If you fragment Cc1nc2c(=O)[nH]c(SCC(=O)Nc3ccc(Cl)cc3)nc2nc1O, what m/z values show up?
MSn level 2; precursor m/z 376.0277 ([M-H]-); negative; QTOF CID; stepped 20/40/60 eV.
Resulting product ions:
m/z (Th)	Rel. Int.	ion
134.0361	2
150.0310	2
151.0072	30
177.0420	19	C7H5N4O2-
209.0139	7	C7H5N4O2S-
221.0132	2	C8H5N4O2S-
223.0295	11	C8H7N4O2S-
249.0087	2	C9H5N4O3S-
302.0458	100
376.0269	12	C15H11ClN5O3S-
CCS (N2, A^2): 184.9
